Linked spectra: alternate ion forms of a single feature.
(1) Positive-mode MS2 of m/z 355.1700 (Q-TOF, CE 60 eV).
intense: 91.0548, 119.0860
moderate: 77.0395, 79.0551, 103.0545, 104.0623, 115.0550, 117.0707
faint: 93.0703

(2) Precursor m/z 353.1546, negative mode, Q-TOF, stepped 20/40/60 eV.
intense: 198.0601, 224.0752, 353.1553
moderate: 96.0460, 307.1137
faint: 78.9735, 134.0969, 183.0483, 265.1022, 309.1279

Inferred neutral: 354.1627 from 355.1700 as [M+H]+; 354.1619 from 353.1546 as [M-H]-
Molecular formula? C17H26N2O4S
Which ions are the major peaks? from the [M+H]+ precursor, 119.0860 C9H11+; 117.0707 C9H9+; 104.0623 C8H8+; 103.0545 C8H7+; 77.0395 C6H5+
What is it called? N-(2-ethoxycyclopropyl)-3-(2,4,6-trimethylbenzenesulfonamido)propanamide
Structure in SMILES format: CCOC1CC1NC(=O)CCNS(=O)(=O)c1c(C)cc(C)cc1C
